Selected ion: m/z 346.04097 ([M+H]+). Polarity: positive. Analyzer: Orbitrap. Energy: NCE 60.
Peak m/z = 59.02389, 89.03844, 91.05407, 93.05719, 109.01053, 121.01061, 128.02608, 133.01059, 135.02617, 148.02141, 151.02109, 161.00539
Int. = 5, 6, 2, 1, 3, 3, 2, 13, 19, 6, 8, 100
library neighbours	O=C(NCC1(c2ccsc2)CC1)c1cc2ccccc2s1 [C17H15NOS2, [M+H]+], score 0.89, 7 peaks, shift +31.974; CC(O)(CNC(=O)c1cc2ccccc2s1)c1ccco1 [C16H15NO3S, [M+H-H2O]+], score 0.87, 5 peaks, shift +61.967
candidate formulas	C16H12ClN3O2S (-0.5 ppm), C10H11ClF3N3O5 (-0.7 ppm), C10H17Cl2F4NOS (-2.1 ppm); 56 CHNOPSFCl formulas within 5 ppm
formula	C16H12ClN3O2S
groups	amide, urea, benzene ring, thiophene, aryl chloride
smiles	O=C(NNC(=O)c1csc2ccccc12)Nc1cccc(Cl)c1
